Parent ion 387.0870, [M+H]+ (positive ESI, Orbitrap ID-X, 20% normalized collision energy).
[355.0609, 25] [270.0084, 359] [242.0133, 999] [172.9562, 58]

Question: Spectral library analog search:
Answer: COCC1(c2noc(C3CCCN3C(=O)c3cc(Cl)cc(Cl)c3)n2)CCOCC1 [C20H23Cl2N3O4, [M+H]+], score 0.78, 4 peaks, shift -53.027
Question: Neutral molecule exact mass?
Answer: 386.0800
Question: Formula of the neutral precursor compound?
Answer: C17H20Cl2N2O4
Question: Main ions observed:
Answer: 270.0084 C12H10Cl2NO2+; 242.0133 C11H10Cl2NO+; 172.9562 C7H3Cl2O+
Question: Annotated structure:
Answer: COC(=O)C(C)CNC(=O)C1CCCN1C(=O)c1cc(Cl)cc(Cl)c1
